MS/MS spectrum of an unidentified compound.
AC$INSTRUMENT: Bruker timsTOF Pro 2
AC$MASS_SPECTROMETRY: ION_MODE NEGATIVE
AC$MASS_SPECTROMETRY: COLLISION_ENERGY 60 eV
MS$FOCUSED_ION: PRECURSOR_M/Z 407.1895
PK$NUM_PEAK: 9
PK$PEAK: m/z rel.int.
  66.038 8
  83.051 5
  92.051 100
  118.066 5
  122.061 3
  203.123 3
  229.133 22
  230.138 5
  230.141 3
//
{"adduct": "[M-H]-", "formula": "C23H25FN4O2", "smiles": "Cc1ccc(-c2noc(C(C)N3CCCC(C(=O)Nc4ccccc4)C3)n2)cc1F"}
